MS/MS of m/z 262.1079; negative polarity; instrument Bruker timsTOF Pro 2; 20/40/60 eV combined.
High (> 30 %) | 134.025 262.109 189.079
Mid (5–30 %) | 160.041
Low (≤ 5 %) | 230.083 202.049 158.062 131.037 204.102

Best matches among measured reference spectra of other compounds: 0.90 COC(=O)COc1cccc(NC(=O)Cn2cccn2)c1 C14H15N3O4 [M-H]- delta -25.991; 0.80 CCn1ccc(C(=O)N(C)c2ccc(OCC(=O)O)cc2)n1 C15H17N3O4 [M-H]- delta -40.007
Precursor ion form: [M-H]-
Molecular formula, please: C14H17NO4
Can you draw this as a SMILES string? COC(=O)COc1cccc(NC(=O)C2CCC2)c1
Known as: methyl 2-(3-cyclobutaneamidophenoxy)acetate
